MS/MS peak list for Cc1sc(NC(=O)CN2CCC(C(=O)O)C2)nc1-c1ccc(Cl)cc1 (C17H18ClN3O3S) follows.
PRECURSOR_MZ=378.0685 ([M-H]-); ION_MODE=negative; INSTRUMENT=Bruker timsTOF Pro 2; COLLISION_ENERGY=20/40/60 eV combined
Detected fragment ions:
    98.036,11
    152.083,18
    222.003,10
    223.011,13
    246.045,57
    280.032,27
    334.079,75
    378.068,100
